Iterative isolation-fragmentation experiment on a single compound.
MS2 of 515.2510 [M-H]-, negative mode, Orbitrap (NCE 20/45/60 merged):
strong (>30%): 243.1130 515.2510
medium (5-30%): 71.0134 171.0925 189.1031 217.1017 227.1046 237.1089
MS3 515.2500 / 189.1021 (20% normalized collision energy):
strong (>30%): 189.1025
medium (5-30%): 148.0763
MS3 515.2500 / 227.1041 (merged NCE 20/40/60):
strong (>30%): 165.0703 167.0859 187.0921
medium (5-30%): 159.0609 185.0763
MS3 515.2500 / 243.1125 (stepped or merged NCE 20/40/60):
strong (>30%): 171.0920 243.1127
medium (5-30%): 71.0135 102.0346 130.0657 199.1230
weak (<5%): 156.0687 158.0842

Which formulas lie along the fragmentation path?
C29H34F3N2O3-, minus C18H21F3O2 gives C11H13N2O-
C29H34F3N2O3-, minus C16H20N2O3 gives C13H14F3-
- What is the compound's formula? C29H35F3N2O3
- Class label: Benzenoids > Benzene and substituted derivatives > Trifluoromethylbenzenes
- What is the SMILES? CCc1cc(C(C)=NOCc2ccc(C3CCCCC3)c(C(F)(F)F)c2)ccc1CN1CC(C(=O)O)C1
- Can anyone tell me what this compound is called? Siponimod
